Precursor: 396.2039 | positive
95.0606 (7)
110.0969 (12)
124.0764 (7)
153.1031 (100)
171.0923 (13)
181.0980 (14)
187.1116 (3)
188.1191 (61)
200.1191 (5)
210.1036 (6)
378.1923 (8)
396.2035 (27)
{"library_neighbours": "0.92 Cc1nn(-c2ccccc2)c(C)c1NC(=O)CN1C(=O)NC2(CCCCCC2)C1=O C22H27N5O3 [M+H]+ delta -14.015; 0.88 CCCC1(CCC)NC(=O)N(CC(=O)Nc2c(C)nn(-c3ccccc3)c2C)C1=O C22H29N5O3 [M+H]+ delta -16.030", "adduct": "[M+H]+", "candidate_formulas": "C21H25N5O3 (+2.2 ppm), C18H35ClNO4P (-6.6 ppm), C18H26F5N3O (-7.5 ppm); 62 CHNOPSFCl formulas within 10 ppm", "formula": "C21H25N5O3", "precursor_ion": "C21H26N5O3+", "fragments": "188.1191 C11H14N3+, 181.0980 C9H13N2O2+, 171.0923 C11H11N2+, 153.1031 C8H13N2O+, 110.0969 C7H12N+", "smiles": "Cc1nn(-c2ccccc2)c(C)c1NC(=O)CN1C(=O)NC2(CCCCC2)C1=O", "instrument": "Bruker timsTOF Pro 2", "collision_energy": "40 eV", "ccs": "204.9"}
